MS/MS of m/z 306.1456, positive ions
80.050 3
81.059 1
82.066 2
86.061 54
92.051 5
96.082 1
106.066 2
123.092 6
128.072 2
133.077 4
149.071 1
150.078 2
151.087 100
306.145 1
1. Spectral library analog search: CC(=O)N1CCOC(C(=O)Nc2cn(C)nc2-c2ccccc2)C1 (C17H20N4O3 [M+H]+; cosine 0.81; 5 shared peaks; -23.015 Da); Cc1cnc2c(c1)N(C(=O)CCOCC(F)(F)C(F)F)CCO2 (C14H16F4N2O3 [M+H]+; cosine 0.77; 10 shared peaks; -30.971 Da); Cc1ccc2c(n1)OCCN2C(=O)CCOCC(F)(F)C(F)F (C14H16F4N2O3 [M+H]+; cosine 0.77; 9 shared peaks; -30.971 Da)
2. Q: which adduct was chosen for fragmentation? [M+H]+
3. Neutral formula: C15H19N3O4
4. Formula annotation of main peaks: 151.087 C8H11N2O+; 123.092 C7H11N2+; 86.061 C4H8NO+
5. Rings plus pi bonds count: 8
6. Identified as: 1-(2-{7-methyl-1H,2H,3H-pyrido[2,3-b][1,4]oxazine-1-carbonyl}morpholin-4-yl)ethan-1-one
7. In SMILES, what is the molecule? c12ncc(C)cc1N(C(=O)C1CN(C(C)=O)CCO1)CCO2
8. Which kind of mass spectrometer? Bruker timsTOF Pro 2
9. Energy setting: 40 eV
